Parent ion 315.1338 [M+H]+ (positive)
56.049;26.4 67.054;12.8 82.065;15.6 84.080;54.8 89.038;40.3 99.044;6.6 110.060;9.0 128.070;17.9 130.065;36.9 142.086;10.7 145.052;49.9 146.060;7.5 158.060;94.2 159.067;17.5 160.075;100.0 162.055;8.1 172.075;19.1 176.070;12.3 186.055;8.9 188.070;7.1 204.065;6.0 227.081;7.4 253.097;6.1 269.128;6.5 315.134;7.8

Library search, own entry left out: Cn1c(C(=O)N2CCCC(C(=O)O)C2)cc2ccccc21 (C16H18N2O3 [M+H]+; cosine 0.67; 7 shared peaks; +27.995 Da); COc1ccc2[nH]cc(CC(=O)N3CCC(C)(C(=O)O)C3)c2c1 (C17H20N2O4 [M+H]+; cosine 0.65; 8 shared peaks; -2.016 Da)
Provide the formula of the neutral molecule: C17H18N2O4
Hallmark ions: 84.080 = tetrahydropyridinium (piperidine type)
Putative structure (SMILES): Cn1c(C(=O)N2CCCC(C(=O)O)C2)cc(=O)c2ccccc21
Instrument: Orbitrap ID-X
Which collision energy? NCE 60%
